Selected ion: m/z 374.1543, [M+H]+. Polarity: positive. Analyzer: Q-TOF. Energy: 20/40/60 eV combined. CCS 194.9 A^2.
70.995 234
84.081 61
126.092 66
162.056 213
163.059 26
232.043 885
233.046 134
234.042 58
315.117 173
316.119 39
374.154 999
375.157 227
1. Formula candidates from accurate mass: C19H23N3O3S (+2.7 ppm), C14H21F2N7OS (-7.0 ppm), C8H20F5N7O4 (-7.2 ppm), C24H23NOS (-8.1 ppm), C15H25ClN5O2P (+9.6 ppm); 84 CHNOPSFCl formulas within 10 ppm
2. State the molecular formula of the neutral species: C19H23N3O3S
3. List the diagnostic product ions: 84.081 = tetrahydropyridinium (piperidine type)
4. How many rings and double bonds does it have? 10
5. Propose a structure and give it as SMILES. COC(=O)c1ccc(-c2nc(CN3CCCC(NC(C)=O)C3)cs2)cc1
